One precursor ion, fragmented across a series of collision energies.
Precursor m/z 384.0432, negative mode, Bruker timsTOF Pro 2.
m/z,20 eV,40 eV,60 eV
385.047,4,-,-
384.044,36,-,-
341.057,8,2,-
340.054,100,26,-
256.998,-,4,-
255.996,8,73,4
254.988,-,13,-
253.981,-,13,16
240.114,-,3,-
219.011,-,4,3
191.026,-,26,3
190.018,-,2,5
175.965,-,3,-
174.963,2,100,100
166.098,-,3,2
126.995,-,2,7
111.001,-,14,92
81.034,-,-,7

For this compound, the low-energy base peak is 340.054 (C14H15ClN3O3S-) and the high-energy base peak is 174.963 (C6H4ClO2S-).
{"adduct": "[M-H]-", "formula": "C15H16ClN3O5S", "smiles": "O=C(O)c1ccc(S(=O)(=O)Nc2ccn(C3CCOCC3)n2)c(Cl)c1"}
